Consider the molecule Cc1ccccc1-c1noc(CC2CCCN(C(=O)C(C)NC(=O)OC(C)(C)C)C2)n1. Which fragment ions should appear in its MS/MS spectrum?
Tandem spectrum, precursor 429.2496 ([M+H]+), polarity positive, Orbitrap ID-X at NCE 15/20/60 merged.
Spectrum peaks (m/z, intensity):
mz,intensity
44.049,15
83.049,6
108.080,3
109.064,2
126.091,64
258.160,20
329.197,100
